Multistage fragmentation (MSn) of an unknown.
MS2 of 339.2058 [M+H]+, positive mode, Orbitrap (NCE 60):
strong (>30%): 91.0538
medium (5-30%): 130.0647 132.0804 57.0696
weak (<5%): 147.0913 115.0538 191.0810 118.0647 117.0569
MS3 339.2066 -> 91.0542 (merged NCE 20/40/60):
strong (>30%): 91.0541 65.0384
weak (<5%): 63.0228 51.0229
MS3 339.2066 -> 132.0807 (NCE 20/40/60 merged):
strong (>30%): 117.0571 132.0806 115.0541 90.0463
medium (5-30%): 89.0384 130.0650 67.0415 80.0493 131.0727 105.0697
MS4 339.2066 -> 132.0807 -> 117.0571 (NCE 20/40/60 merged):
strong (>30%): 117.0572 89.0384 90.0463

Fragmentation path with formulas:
C21H27N2O2+ -(C14H20N2O2)-> C7H7+
C21H27N2O2+ -(C12H17NO2)-> C9H10N+ -(CH3)-> C8H7N+
Question: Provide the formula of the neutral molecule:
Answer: C21H26N2O2
Question: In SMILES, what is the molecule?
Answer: CC(C)(C)OC(=O)NCc1cccc2c1CN(Cc1ccccc1)C2
Question: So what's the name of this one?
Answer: N-BOC-(2-Benzylisoindolin-4-yl)methanamine
